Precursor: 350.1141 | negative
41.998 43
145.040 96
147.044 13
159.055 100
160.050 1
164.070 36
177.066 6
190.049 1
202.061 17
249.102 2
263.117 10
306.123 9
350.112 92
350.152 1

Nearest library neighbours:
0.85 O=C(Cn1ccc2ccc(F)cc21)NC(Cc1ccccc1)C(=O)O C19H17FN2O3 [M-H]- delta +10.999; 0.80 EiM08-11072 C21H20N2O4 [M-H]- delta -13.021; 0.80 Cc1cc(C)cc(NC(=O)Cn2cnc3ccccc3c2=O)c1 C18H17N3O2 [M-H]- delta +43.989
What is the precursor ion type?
[M-H]-
Determine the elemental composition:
C19H17N3O4
Annotate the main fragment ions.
159.055 C9H7N2O-, 145.040 C8H5N2O-, 41.998 CNO-
What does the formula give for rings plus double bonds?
13
Class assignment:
Organic acids and derivatives > Carboxylic acids and derivatives > Amino acids, peptides, and analogues
Substructure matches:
carboxylic acid, amide, benzene ring, pyrimidine
Deduced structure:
O=C(Cn1cnc2ccccc2c1=O)NC(Cc1ccccc1)C(=O)O
Instrument:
Orbitrap ID-X
Energy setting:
20% (normalized)
